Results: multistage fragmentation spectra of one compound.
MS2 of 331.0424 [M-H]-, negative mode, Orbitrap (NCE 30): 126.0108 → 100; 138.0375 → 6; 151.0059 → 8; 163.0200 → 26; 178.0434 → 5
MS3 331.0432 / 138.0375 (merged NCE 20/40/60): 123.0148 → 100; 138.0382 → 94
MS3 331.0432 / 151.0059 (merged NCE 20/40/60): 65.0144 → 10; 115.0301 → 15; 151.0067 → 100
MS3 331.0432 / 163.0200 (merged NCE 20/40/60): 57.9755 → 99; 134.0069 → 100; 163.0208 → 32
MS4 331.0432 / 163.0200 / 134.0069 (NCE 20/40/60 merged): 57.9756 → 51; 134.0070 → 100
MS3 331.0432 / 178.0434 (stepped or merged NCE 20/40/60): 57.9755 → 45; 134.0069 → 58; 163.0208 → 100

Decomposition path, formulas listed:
C15H12ClN4OS-, minus C8H8N2OS gives C7H4ClN2-
1. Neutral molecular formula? C15H13ClN4OS
2. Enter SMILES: O=C(NN=c1sc2ccccc2n1C)Nc1ccc(Cl)cc1
